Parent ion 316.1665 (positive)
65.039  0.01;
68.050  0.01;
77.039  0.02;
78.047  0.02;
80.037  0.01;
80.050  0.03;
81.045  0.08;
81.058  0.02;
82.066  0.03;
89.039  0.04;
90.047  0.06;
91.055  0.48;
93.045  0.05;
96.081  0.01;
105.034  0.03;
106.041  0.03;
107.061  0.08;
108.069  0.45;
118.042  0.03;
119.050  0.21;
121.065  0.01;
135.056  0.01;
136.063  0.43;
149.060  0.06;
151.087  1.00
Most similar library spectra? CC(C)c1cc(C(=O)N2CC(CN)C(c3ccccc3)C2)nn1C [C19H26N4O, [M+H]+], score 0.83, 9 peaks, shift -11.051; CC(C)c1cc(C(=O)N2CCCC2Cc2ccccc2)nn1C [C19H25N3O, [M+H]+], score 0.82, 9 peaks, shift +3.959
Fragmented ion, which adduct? [M+H]+
Assigned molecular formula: C17H21N3O3
Identify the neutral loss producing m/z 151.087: C9H11NO2
Any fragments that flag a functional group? 105.034 = benzoyl, 91.055 = benzyl/tropylium
Deduced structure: COC(=O)c1cccc(CNC(=O)c2cc(C(C)C)n(C)n2)c1
Instrument: Bruker timsTOF Pro 2
CE: 60 eV
CCS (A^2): 183.7
